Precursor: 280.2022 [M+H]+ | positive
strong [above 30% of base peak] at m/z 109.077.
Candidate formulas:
C15H25N3O2 (+0.9 ppm), C12H26FN3O3 (-3.2 ppm), C14H30ClNO2 (-5.7 ppm), C8H22FN9O (+6.4 ppm), C13H24F3N3 (+9.6 ppm); 8 CHNOPSFCl formulas within 10 ppm
Formula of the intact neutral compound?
C15H25N3O2
If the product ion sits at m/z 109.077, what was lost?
C9H17NO2
Please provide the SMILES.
COC(=O)C1(CNCc2cnn(C)c2C)CCCCC1
Which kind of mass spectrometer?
Bruker timsTOF Pro 2
Energy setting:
40 eV
Collision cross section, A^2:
169.7
